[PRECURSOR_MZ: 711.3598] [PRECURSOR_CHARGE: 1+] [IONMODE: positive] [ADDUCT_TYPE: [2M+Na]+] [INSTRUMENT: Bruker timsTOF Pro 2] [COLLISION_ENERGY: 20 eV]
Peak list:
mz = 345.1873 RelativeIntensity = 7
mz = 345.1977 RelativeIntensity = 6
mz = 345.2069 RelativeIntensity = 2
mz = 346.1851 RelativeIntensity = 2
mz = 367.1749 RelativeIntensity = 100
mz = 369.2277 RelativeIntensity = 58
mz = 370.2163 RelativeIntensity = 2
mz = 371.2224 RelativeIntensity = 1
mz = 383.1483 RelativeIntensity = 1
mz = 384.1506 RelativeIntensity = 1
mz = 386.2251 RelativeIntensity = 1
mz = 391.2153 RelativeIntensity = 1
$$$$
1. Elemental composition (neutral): C18H24N4O3
2. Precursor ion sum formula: C36H48N8NaO6+
3. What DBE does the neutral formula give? 9
